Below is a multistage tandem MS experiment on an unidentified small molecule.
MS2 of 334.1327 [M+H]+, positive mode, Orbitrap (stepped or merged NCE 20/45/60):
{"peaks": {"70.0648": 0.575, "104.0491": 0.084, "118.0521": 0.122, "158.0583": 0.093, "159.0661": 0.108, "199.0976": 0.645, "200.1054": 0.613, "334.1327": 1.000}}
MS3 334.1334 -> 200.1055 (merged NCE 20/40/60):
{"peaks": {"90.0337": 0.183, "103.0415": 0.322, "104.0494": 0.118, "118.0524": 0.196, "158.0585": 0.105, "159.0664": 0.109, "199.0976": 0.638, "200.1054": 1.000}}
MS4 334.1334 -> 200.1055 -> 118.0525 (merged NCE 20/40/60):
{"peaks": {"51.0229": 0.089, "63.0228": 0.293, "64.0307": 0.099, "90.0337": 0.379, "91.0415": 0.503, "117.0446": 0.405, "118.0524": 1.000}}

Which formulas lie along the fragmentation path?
C15H20N5O2S+ -(C4H8NO2S)-> C11H12N4+
Formula: C15H19N5O2S
Smiles: C=CCNc1n[nH]c(-c2cccc(S(=O)(=O)N3CCCC3)c2)n1
